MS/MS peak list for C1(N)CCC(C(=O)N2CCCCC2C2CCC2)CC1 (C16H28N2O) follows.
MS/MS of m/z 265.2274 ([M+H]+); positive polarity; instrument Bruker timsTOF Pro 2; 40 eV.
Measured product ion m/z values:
strong (>30%): 79.0545 81.0701 126.0916
medium (5-30%): 67.0545 70.0650 77.0388 82.0653 95.0857 96.0809 98.0968 108.0809 109.0647 123.1175 140.1442 178.1587
weak (<5%): 124.0763
